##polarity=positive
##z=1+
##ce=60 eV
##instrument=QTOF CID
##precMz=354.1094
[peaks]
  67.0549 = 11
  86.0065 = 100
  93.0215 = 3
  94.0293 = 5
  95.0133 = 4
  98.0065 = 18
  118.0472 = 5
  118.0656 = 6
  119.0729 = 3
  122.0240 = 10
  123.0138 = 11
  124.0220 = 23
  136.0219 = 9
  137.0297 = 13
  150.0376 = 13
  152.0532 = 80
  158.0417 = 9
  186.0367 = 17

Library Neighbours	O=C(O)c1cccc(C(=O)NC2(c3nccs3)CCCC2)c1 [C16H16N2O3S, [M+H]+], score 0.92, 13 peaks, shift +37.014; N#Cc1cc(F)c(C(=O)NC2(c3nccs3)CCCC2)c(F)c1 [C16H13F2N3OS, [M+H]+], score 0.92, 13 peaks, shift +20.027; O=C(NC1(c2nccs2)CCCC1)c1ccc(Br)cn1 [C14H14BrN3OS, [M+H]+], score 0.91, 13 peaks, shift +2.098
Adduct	[M+H]+
Formula	C16H17F2N3O2S
Fragments	152.0532 C8H10NS+; 124.0220 C6H6NS+; 86.0065 C3H4NS+
Groups	amide, pyridine, thiazole
Smiles	O=C(NC1(c2nccs2)CCCC1)c1ccc(OCC(F)F)nc1
Name	6-(2,2-difluoroethoxy)-N-[1-(1,3-thiazol-2-yl)cyclopentyl]pyridine-3-carboxamide
